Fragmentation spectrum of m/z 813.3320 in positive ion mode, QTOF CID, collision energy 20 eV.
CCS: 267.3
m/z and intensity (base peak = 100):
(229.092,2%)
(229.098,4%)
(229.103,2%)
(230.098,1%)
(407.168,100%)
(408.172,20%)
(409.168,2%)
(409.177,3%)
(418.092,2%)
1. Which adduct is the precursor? [2M+H]+
2. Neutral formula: C20H21F3N4O2
3. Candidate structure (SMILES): Cc1nn(CC(F)(F)F)c(C)c1C1COCCN1C(=O)c1cccc2cc[nH]c12
